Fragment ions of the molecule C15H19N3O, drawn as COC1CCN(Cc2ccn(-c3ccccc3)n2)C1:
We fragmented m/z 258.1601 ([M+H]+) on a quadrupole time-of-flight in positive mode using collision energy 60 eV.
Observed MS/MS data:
dominant, above 30% of base peak: 77.039 [C6H5+]	103.055	116.050	117.058	130.066 | intermediate, 5-30%: 89.039	90.046	157.076 [C10H9N2+]
